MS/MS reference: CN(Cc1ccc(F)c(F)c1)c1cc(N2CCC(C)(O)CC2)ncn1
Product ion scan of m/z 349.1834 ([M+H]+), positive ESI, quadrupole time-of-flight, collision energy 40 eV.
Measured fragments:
strong (>30%): 263.1106 [C13H13F2N4+] 127.0355 [C7H5F2+]
medium (5-30%): 151.0977 [C7H11N4+] 156.0631 [C8H8F2N+] 221.1379 142.0469 [C7H6F2N+] 163.0973 [C8H11N4+] 251.1086 [C12H13F2N4+]
weak (<5%): 183.0716 222.1455 137.0827 [C6H9N4+]
Ion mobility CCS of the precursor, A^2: 185.9
